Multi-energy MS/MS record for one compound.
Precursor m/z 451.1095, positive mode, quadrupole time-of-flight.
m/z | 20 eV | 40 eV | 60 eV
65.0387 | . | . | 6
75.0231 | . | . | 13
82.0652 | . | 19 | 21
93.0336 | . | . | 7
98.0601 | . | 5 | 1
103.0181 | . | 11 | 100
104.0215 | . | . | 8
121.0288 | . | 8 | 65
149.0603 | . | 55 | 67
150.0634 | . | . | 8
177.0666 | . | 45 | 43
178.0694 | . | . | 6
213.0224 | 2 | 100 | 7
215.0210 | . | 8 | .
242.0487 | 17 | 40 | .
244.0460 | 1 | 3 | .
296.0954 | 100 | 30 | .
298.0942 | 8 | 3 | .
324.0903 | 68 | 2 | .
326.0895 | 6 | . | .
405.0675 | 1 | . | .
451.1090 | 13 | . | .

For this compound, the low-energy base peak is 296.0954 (C14H18NO4S+) and the high-energy base peak is 103.0181 (C7H3O+).
Adduct	[M+H]+
Fragments	324.0903 C15H18NO5S+; 296.0954 C14H18NO4S+; 242.0487 C10H12NO4S+; 213.0224 C9H9O4S+; 149.0603 C9H9O2+; 121.0288 C7H5O2+; 103.0181 C7H3O+; 82.0652 C5H8N+
Formula	C21H23ClN2O5S
Smiles	CCOC(=O)c1ccc(S(=O)(=O)N2CCC(C(=O)Nc3ccc(Cl)cc3)CC2)cc1
